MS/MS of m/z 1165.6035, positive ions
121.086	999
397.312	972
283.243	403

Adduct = [M+H]+
Neutral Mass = 1164.5928
Formula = C56H92O25
Smiles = CC1CCC2(OC1)OC1CC3C4CC=C5CC(OCCC(COC6OC(CO)C(OC7OC(CO)C(O)C(O)C7O)C(O)C6O)COC6OC(CO)C(OC7OC(CO)C(O)C(O)C7O)C(O)C6O)CCC5(C)C4CCC3(C)C1C2C
Name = Glyco-diosgenin
Instrument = Orbitrap ID-X
Collision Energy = 20% (normalized)
